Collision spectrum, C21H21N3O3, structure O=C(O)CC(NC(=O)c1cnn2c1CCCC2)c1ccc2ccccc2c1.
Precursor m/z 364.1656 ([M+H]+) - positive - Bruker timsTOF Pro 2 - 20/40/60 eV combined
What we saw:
364.1659 : 4.2%
199.0756 : 6.1%
166.0979 : 33.7%
157.0651 : 15.1%
149.0713 : 100.0%
129.0702 : 19.2%
123.0921 : 3.5%
121.0399 : 4.0%
CCS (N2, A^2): 193.2
